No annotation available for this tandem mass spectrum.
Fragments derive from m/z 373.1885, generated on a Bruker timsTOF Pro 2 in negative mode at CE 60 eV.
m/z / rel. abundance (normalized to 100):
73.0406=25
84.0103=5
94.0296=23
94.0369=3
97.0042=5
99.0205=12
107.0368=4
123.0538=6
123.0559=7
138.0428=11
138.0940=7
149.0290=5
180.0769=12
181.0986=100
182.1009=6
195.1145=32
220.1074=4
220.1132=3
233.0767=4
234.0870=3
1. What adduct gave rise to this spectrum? [M-H]-
2. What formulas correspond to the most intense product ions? 195.1145 C10H15N2O2-; 181.0986 C9H13N2O2-; 180.0769 C8H10N3O2-; 138.0428 C6H6N2O2-; 123.0559 C6H7N2O-; 99.0205 C3H3N2O2-; 94.0296 C5H4NO-; 73.0406 C2H5N2O-
3. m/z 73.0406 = C2H5N2O-
4. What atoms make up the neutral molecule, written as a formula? C19H26N4O4
5. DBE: 9
6. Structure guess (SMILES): CCOc1ncccc1CNC(=O)CN1C(=O)NC2(CCCCC2C)C1=O
